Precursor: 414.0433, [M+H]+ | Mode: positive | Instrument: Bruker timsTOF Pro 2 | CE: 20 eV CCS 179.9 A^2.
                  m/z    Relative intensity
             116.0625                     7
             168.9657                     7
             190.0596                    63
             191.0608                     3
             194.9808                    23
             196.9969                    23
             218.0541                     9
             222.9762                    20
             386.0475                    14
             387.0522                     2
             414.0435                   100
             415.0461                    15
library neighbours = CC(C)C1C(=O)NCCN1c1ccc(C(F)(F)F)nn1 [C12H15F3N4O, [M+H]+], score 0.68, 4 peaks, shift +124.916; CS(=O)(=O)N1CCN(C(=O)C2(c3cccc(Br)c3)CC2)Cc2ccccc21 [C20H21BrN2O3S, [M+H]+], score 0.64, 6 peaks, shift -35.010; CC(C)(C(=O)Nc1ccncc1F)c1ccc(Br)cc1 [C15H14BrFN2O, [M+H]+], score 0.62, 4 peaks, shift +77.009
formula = C17H15BrF3N3O
fragments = 222.9762 C10H8BrO+, 194.9808 C9H8Br+, 190.0596 C7H7F3N3+
smiles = O=C(N1CCc2[nH]nc(C(F)(F)F)c2C1)C1(c2ccc(Br)cc2)CC1
